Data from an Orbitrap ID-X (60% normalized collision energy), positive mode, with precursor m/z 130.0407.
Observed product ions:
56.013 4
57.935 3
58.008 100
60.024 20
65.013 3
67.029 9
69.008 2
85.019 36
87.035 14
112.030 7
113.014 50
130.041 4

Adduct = [M+H]+
Formula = C4H4FN3O
Smiles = O=c1ncc(F)c(N)[nH]1
Name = 5-Fluorocytosine
